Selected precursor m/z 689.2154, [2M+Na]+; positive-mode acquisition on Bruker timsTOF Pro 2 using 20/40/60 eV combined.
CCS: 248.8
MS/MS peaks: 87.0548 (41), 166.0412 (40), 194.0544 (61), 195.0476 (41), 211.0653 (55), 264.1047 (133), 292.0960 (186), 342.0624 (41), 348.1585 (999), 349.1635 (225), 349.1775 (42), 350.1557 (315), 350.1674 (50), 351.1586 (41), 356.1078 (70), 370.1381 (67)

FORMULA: C16H16FN3O4
NAME: 4-(5-fluoro-2,3-dihydro-1-benzofuran-2-carbonyl)-3-(5-methyl-1,3,4-oxadiazol-2-yl)morpholine
SMILES: c1(C)nnc(C2COCCN2C(=O)C2Cc3cc(F)ccc3O2)o1
